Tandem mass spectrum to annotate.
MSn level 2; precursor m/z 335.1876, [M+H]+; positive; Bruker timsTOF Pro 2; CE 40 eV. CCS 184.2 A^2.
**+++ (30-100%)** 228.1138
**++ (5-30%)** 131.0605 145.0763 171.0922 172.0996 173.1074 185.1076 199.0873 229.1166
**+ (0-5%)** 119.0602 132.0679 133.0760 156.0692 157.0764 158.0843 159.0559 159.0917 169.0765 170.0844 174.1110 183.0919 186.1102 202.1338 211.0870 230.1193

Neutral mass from [M+H]+: 335.1876 - 1.0073 = 334.1803 Da.
With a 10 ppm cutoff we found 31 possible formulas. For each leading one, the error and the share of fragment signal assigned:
C17H23FN4O2 -0.5 ppm, 89%
C18H27N2O2P -2.1 ppm, 87%
C20H22N4O +2.9 ppm, 90%
C10H20F2N10O +4.1 ppm, 83%
C17H26N4OS -7.2 ppm, 89%
C20H22N4O accounts for the largest share of fragment intensity and is selected (+2.9 ppm, RDBE 12).
Fragment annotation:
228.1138 C13H14N3O+, loss of C7H9N
202.1338 C12H16N3+, loss of C8H7NO
199.0873 C12H11N2O+, loss of C8H12N2
185.1076 C12H13N2+, loss of C8H10N2O
173.1074 C11H13N2+, loss of C9H10N2O
172.0996 C11H12N2+, loss of C9H11N2O
171.0922 C11H11N2+, loss of C9H12N2O
145.0763 C9H9N2+, loss of C11H14N2O
131.0605 C8H7N2+, loss of C12H16N2O
Bond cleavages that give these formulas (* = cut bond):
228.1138 *C(=O)N1CCCC(c2nc3ccccc3[nH]2)C1
202.1338 *N1CCCC(c2nc3ccccc3[nH]2)C1
199.0873 *c1cccc(NC(=O)N2CCCC(*)C2)c1
185.1076 *CCCC(C*)c1nc2ccccc2[nH]1
Compound: 3-(1H-1,3-benzodiazol-2-yl)-N-(3-methylphenyl)piperidine-1-carboxamide. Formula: C20H22N4O. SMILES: Cc1cccc(NC(=O)N2CCCC(c3nc4ccccc4[nH]3)C2)c1.
